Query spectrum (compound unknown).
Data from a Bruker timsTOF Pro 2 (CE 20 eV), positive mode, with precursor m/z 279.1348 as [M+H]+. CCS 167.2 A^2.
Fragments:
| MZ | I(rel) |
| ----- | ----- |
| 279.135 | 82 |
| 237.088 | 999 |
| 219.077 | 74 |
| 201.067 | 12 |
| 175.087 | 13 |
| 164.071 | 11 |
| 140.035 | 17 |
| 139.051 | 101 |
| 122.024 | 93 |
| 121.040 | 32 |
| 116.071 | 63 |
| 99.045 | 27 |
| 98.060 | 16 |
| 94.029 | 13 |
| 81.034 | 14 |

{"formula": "C14H18N2O4", "smiles": "CC(C)Oc1cccnc1C(=O)NC1CC(C(=O)O)C1"}
